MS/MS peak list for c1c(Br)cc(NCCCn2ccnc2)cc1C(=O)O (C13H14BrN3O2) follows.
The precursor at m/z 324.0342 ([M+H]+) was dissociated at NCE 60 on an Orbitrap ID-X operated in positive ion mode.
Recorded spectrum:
227.9652	100	C8H7BrNO2+
177.0781	4	C10H11NO2+
176.0703	4	C10H10NO2+
149.0467	6	C8H7NO2+
132.0803	4	C9H10N+
118.0647	4	C8H8N+
69.0443	32	C3H5N2+
